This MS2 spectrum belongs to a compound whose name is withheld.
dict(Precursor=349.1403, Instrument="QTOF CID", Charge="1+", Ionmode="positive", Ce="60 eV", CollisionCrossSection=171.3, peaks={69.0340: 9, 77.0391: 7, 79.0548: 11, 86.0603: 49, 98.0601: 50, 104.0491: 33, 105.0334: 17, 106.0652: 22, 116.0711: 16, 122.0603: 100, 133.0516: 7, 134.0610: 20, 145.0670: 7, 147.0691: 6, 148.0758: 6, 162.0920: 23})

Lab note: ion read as [M+H]+, so M = 349.1403 - 1.0073 = 348.1330 Da.
Mass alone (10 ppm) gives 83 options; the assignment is C17H20N2O6, error +2.5 ppm, RDBE 9.
MS2 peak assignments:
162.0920 C10H12NO+, loss of C7H9NO5
122.0603 C7H8NO+, loss of C10H13NO5
104.0491 C7H6N+, loss of C10H15NO6
98.0601 C5H8NO+, loss of C12H13NO5
86.0603 C4H8NO+, loss of C13H13NO5
This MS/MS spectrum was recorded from N1(c2cccc(OCC(=O)N3CCOC(C(=O)O)C3)c2)CCCC1=O, which has the formula C17H20N2O6.
